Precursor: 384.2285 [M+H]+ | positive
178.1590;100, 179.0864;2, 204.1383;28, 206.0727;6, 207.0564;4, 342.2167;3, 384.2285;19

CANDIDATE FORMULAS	C22H29N3O3 (+0.9 ppm), C20H31F2N3S (+1.4 ppm), C16H35Cl2N5O (-1.7 ppm), C20H34NO4P (-3.4 ppm), C16H30N7O2P (+3.6 ppm); 22 CHNOPSFCl formulas within 5 ppm
FORMULA	C22H29N3O3
SMILES	COc1cc(NC(=O)c2cc(C)n(C3CCCCC3)c2C)ccc1NC(C)=O
INSTRUMENT	Orbitrap ID-X
COLLISION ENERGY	NCE 20
